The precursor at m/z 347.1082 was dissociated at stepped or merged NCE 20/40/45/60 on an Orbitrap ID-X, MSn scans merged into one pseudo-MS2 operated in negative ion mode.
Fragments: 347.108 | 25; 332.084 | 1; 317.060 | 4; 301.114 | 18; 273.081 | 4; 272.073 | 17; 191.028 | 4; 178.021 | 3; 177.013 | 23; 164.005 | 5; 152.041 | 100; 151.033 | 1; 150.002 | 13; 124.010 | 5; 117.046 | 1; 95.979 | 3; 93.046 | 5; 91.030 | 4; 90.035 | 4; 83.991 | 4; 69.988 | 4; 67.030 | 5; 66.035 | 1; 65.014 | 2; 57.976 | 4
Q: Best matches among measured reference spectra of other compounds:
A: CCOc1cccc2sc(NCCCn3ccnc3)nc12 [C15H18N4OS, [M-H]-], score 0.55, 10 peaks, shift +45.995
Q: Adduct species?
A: [M-H]-
Q: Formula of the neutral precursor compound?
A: C17H20N2O4S
Q: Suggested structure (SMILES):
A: COc1cc(C(=O)Nc2nc3c(s2)CCCC3)cc(OC)c1OC
